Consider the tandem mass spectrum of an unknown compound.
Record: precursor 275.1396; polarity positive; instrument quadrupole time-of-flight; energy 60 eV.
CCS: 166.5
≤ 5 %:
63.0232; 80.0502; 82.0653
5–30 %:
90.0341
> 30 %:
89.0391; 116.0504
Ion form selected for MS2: [M+H]+. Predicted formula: C15H18N2O3. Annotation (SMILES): COCC1(C(=O)O)CCCN1Cc1cccc(C#N)c1. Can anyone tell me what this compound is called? 1-[(3-cyanophenyl)methyl]-2-(methoxymethyl)pyrrolidine-2-carboxylic acid.
